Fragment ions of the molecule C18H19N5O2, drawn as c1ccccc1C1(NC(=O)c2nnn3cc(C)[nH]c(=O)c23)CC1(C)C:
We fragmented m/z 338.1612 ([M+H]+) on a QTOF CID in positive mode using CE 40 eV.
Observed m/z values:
83.061 40
91.055 59 C7H7+
95.061 90
104.050 41 C7H6N+
117.070 58
121.040 100
122.071 31
123.055 54
130.071 47
138.066 73
145.102 48 C11H13+
149.035 31
151.051 54
162.128 44 C11H16N+
199.087 66
226.099 35
Collision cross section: 183.2
